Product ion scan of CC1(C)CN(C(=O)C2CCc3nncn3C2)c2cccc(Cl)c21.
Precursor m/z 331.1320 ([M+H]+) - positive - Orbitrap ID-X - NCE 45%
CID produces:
+++, 30-100%: m/z 194.073
++, 5-30%: m/z 166.041	122.071	331.131	208.112	150.066	193.089
